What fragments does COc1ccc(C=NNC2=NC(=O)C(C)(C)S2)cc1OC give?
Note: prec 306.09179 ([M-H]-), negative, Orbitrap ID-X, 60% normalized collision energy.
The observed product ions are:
ions = {
    57.97515: 21,
    68.00103: 7,
    119.01349: 6,
    133.01630: 100,
    144.01210: 7,
    148.03972: 27
}
